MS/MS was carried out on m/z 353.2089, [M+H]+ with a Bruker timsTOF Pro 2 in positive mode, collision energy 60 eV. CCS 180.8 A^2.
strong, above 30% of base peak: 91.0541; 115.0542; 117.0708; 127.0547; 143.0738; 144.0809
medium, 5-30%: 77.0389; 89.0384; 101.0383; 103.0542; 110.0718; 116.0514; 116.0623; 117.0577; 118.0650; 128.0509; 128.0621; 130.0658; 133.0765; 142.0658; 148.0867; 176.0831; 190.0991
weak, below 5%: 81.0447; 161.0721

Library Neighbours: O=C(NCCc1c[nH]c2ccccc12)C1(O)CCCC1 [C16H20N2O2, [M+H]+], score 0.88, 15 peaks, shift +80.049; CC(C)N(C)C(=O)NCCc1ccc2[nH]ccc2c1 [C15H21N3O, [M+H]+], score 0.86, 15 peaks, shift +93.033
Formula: C19H24N6O
Diagnostic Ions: 91.0541 = benzyl/tropylium, 77.0389 = phenyl
Smiles: CC(NCC1CCCOC1c1cn[nH]c1)c1ccccc1-n1ccnn1
Name: {[(2R,3S)-2-(1H-pyrazol-4-yl)oxan-3-yl]methyl}({1-[2-(1H-1,2,3-triazol-1-yl)phenyl]ethyl})amine
